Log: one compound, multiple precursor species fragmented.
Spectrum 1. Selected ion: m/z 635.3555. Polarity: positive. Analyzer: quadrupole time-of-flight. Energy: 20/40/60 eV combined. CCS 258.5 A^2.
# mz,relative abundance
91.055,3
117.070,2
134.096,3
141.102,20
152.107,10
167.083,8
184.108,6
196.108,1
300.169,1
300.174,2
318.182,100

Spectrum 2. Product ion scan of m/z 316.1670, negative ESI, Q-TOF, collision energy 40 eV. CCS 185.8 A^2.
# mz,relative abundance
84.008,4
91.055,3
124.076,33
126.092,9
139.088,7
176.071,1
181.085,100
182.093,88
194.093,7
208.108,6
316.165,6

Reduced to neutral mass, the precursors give 317.1741 from 635.3555 as [2M+H]+; 317.1743 from 316.1670 as [M-H]-.
1. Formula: C17H23N3O3
2. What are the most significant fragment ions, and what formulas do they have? from the [M-H]- precursor, 194.093 C9H12N3O2-, 182.093 C8H12N3O2-, 139.088 C7H11N2O-, 126.092 C7H12NO-, 124.076 C7H10NO-
3. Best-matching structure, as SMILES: C(O)C(Cc1ccccc1)NC(=O)Nc1cc(C(C)(C)C)on1
